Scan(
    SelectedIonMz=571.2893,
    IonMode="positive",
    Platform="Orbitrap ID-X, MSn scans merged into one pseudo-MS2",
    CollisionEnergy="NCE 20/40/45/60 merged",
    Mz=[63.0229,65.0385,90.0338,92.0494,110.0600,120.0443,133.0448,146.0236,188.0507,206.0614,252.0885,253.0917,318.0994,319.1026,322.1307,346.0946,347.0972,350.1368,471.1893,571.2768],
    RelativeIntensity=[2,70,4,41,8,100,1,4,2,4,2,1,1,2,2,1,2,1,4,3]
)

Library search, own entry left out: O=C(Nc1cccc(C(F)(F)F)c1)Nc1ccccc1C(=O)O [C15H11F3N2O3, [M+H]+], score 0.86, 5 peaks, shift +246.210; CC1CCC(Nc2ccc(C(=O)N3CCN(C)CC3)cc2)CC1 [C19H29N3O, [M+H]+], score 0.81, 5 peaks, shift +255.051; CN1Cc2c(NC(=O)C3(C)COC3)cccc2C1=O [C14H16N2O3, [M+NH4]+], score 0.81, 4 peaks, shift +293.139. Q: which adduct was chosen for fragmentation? [M+H]+. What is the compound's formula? C29H34N10O3. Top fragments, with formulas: 471.1893 C24H23N8O3+, 146.0236 C8H4NO2+, 120.0443 C7H6NO+, 110.0600 C6H8NO+, 92.0494 C6H6N+, 90.0338 C6H4N+, 65.0385 C5H5+. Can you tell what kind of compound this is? N-phenylureas. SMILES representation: CCn1nnc2c(N3CCOCC3)nc(-c3ccc(NC(=O)Nc4ccc(C(=O)N5CCN(C)CC5)cc4)cc3)nc21.
